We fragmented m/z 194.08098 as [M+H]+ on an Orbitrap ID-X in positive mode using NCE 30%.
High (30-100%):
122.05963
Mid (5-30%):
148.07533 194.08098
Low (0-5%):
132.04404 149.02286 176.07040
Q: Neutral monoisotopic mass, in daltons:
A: 193.0739
Q: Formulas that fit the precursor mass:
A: C8H13F2NS (+0.1 ppm), C10H11NO3 (-1.0 ppm), C5H12ClN5O (+3.4 ppm)
Q: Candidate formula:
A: C10H11NO3
Q: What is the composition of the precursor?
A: C10H12NO3+
Q: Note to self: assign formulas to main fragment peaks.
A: 176.07040 C10H10NO2+; 148.07533 C9H10NO+; 122.05963 C7H8NO+
Q: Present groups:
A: carboxylic acid, alcohol, pyridine
Q: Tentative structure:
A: O=C(O)C1CC(O)(c2cccnc2)C1
